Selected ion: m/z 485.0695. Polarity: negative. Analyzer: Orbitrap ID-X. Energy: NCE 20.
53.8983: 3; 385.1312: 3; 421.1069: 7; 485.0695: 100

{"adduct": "[M-H]-", "candidate_formulas": "C22H19ClN4O5S (+0.6 ppm), C25H24Cl2N2S2 (+2.0 ppm), C25H17F3O5S (+3.9 ppm); 261 CHNOPSFCl formulas within 5 ppm", "formula": "C22H19ClN4O5S", "precursor_ion": "C22H18ClN4O5S-", "name": "N-(5-CHLOROPYRIDIN-2-YL)-5-[5-(3,4-DIMETHOXYPHENYL)-1,3,4-OXADIAZOL-2-YL]-2-METHYLBENZENE-1-SULFONAMIDE", "smiles": "c1(-c2nnc(-c3ccc(C)c(S(=O)(=O)Nc4ccc(Cl)cn4)c3)o2)ccc(OC)c(OC)c1"}
